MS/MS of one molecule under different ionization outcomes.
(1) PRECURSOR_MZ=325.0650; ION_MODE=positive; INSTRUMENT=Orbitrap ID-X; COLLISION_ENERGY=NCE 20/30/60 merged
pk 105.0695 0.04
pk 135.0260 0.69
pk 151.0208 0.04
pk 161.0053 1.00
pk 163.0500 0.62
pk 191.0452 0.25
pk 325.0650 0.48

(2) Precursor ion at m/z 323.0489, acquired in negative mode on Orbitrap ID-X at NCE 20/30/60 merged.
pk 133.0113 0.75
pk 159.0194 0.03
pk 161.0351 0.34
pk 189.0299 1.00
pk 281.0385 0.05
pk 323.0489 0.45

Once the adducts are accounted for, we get 324.0577 from 325.0650 as [M+H]+; 324.0562 from 323.0489 as [M-H]-.
{"formula": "C17H12N2O3S", "fragments": "from the [M-H]- precursor, 281.0385 C15H9N2O2S-; 189.0299 C9H5N2O3-; 161.0351 C8H5N2O2-; 159.0194 C8H3N2O2-; 133.0113 C8H5S-", "smiles": "O=C1COc2ccc(NC(=O)c3cc4ccccc4s3)cc2N1"}
